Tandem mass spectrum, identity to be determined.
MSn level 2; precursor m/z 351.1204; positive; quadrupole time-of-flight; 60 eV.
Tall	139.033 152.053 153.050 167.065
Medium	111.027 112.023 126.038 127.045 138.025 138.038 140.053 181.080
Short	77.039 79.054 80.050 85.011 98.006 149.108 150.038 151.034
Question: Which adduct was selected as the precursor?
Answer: [M+H]+
Question: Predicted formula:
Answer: C17H22N2O2S2
Question: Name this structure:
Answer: 3-ethyl-N-methyl-N-(2-methyl-4,5,6,7-tetrahydro-1,3-benzothiazol-7-yl)benzene-1-sulfonamide
Question: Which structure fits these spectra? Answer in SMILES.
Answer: CCc1cccc(S(=O)(=O)N(C)C2CCCc3nc(C)sc32)c1
